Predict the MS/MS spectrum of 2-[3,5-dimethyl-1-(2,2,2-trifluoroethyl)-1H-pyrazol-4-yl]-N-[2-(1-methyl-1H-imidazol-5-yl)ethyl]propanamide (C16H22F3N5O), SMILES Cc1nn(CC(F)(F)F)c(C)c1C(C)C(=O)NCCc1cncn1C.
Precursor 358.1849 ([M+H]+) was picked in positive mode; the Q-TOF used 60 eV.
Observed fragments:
big peaks: 109.076; 205.095 | mid-size peaks: 68.049; 82.065; 95.060; 96.068; 122.084; 124.037; 135.092; 185.088 | small peaks: 67.041; 165.082
